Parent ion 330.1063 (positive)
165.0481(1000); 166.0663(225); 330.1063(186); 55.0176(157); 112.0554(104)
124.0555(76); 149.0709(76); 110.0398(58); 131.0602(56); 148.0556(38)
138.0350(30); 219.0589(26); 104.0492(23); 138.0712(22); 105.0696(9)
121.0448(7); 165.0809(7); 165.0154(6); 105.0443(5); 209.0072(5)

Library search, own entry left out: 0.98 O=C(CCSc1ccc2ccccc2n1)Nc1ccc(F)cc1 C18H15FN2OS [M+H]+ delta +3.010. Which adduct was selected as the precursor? [M+H]+. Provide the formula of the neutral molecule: C17H16FN3OS. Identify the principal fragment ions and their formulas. 166.0663 C9H9FNO+, 165.0481 C8H9N2S+, 124.0555 C7H7FN+, 112.0554 C6H7FN+, 55.0176 C3H3O+. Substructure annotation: amide, nitrile, thioether, benzene ring, pyridine, aryl fluoride. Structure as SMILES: Cc1cc(C)c(C#N)c(SCCC(=O)Nc2ccc(F)cc2)n1. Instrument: Orbitrap ID-X. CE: merged NCE 15/20/30/60.
